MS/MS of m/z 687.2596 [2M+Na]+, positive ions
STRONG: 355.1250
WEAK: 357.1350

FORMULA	C15H19F3N2O3
PRECURSOR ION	C30H38F6N4NaO6+
INSTRUMENT	Bruker timsTOF Pro 2
COLLISION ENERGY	stepped 20/40/60 eV
CCS	250.7
